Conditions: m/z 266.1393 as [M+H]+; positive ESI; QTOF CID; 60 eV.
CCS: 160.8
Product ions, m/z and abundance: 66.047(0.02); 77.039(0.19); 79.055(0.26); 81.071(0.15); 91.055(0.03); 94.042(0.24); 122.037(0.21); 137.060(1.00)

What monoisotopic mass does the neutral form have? 265.1314. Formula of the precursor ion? C14H20NO4+. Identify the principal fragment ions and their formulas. 137.060 C8H9O2+, 94.042 C6H6O+, 79.055 C6H7+. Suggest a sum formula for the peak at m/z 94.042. C6H6O+. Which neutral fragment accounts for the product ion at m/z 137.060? C6H11NO2. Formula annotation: C14H19NO4. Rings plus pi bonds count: 6. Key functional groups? carboxylic acid, amide, piperidine, furan. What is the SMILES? CCc1cc(C)c(C(=O)N2CCC(C(=O)O)CC2)o1.
